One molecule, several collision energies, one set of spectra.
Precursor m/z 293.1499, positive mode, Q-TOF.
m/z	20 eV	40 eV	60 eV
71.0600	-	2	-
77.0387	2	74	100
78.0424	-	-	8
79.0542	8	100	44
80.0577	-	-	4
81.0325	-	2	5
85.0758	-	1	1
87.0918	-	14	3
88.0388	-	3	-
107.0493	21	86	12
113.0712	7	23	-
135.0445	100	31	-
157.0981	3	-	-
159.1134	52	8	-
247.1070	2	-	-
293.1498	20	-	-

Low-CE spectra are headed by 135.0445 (C8H7O2+); high-CE spectra are headed by 77.0387 (C6H5+).
What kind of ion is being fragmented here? [M+H]+
Identify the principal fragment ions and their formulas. 159.1134 C7H15N2O2+; 135.0445 C8H7O2+; 113.0712 C5H9N2O+; 107.0493 C7H7O+; 87.0918 C4H11N2+; 79.0542 C6H7+; 77.0387 C6H5+
Molecular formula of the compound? C15H20N2O4
Connectivity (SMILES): CCOC(=O)N1CCN(C(=O)C2CC2c2ccco2)CC1
